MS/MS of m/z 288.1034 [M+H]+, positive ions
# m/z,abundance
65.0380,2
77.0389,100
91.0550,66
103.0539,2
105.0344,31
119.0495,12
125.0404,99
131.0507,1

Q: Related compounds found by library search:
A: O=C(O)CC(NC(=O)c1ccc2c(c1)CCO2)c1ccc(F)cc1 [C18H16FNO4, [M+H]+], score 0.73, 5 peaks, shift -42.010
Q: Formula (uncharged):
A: C16H14FNO3
Q: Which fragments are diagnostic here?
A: 77.0389 = phenyl
Q: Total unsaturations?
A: 10
Q: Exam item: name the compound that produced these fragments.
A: N-[(3-fluoro-4-hydroxyphenyl)methyl]-2,3-dihydro-1-benzofuran-3-carboxamide
Q: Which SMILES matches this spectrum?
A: O=C(NCc1ccc(O)c(F)c1)C1COc2ccccc21
Q: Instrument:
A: Bruker timsTOF Pro 2
Q: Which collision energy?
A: 60 eV
Q: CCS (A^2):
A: 166.0
